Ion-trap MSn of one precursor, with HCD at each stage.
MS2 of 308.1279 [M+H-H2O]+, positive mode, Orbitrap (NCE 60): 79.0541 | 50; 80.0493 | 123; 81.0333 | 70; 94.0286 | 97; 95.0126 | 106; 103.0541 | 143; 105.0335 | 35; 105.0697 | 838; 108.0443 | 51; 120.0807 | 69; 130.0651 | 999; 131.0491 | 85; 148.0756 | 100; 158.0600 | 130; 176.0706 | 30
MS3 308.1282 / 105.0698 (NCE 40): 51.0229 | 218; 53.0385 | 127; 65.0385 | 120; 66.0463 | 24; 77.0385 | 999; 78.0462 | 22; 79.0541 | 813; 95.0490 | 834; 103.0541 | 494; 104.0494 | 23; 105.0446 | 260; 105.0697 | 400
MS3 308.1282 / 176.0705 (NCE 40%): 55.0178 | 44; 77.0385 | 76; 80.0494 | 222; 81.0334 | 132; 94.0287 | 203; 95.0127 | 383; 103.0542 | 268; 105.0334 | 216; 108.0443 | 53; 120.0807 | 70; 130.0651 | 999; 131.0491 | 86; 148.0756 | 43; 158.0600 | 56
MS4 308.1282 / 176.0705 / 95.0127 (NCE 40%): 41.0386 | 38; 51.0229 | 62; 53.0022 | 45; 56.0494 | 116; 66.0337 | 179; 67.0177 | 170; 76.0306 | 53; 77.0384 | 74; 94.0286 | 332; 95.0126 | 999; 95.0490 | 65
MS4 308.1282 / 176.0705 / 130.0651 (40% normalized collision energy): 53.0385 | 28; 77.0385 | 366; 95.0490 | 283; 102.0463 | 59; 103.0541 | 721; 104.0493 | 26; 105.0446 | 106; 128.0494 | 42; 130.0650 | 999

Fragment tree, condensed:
C19H18NO3+, minus C11H9NO3 gives C8H9+
C19H18NO3+, minus C9H8O gives C10H10NO2+, minus C5H7N gives C5H3O2+
C19H18NO3+, minus C9H8O gives C10H10NO2+, minus CH2O2 gives C9H8N+
1. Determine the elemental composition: C19H19NO4
2. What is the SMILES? Cc1cccc(CC(=O)NCC(O)c2ccc(-c3ccco3)o2)c1
